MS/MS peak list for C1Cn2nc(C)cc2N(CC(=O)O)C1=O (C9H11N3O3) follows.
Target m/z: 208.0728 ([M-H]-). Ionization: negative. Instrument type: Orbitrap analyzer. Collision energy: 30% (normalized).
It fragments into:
136.0874 / 100, 95.0484 / 27, 135.0432 / 19, 164.0821 / 12, 110.0719 / 7, 150.0666 / 7, 120.0199 / 6, 69.0340 / 6, 108.0563 / 3, 81.0452 / 2
